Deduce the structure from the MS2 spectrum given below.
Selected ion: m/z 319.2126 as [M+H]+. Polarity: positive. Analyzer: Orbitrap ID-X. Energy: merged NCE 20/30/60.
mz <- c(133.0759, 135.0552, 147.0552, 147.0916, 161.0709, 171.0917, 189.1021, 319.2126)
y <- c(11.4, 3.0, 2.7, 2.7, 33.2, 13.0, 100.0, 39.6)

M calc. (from [M+H]+): 319.2126 - 1.0073 = 318.2053 Da
We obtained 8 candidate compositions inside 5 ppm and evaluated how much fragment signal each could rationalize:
C17H34OS2 +0.7 ppm, 0%
C17H26N4O2 -0.8 ppm, 100%
C16H30O6 +3.4 ppm, 0%
C10H23FN10O +4.1 ppm, 68%
Assigned: C17H26N4O2; ppm error -0.8; rings + double bonds 7.
Assigned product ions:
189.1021 C11H13N2O+, loss of C6H14N2O
171.0917 C11H11N2+, loss of C6H16N2O2
161.0709 C9H9N2O+, loss of C8H18N2O
133.0759 C8H9N2+, loss of C9H18N2O2
Everything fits 2-(4-{[2-(1-piperidinyl)-3-pyridinyl]carbonyl}-1-piperazinyl)ethanol, C17H26N4O2, SMILES O=C(c1cccnc1N1CCCCC1)N1CCN(CCO)CC1.
